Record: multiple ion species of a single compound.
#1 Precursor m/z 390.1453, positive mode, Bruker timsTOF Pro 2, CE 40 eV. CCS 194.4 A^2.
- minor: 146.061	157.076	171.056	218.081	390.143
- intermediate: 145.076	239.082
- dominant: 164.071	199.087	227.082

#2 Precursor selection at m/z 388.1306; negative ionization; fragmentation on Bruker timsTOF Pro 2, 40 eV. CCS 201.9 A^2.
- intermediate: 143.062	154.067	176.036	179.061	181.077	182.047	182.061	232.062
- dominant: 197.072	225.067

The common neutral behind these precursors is 389.1380 from 390.1453 as [M+H]+; 389.1379 from 388.1306 as [M-H]-.
Composition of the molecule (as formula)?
C22H19N3O4
Can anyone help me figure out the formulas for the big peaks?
from the [M-H]- precursor, 225.067 C13H9N2O2-; 197.072 C12H9N2O-; 182.061 C12H8NO-; 181.077 C12H9N2-; 143.062 C9H7N2-
Q: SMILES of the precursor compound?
O=C(Nc1cccc2ncccc12)C1CC(=O)N(c2ccc3c(c2)OCCO3)C1
